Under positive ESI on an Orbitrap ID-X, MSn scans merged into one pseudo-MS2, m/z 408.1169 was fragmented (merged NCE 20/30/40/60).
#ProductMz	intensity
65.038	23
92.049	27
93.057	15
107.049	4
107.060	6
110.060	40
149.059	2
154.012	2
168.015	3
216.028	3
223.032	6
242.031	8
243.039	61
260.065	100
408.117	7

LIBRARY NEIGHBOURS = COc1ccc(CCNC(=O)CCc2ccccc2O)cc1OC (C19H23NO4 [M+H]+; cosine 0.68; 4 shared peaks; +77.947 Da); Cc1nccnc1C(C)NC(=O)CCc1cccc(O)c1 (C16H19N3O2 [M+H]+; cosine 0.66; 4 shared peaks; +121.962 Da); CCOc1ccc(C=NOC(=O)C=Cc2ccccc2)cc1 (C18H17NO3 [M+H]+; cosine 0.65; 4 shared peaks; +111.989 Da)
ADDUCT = [M+H]+
CANDIDATE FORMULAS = C15H21ClF2N5O2P (+1.7 ppm), C22H18FN3O2S (-1.8 ppm), C20H12F3N7 (-2.5 ppm), C14H25ClF3N3OS2 (+4.1 ppm), C14H27Cl2NO8 (-4.3 ppm); 90 CHNOPSFCl formulas within 5 ppm
FORMULA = C22H18FN3O2S
GROUPS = amide, benzene ring, pyridine, thiazole, aryl fluoride
SMILES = O=C(CCOc1ccccc1)N(Cc1ccccn1)c1nc2c(F)cccc2s1
